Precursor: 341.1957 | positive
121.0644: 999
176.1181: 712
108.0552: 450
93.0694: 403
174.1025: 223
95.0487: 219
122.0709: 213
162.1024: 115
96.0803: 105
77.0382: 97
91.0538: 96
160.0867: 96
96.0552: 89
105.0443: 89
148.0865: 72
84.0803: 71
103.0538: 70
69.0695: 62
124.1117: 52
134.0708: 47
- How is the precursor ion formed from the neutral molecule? [M+H]+
- Mass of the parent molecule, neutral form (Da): 340.1899
- Which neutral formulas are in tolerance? C18H28O6 (-0.5 ppm), C14H24F4N4O (-0.6 ppm), C17H23F3N4 (+2.8 ppm), C7H21F5N10 (+3.9 ppm), C19H24N4O2 (-4.4 ppm); 20 CHNOPSFCl formulas within 5 ppm
- Empirical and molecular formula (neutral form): C19H24N4O2
- Assign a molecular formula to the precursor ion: C19H25N4O2+
- Report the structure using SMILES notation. c1(N2CCC(CNC(=O)C(C)Oc3ccccc3)CC2)cnccn1
- MS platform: Orbitrap ID-X
- Energy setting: 60% (normalized)
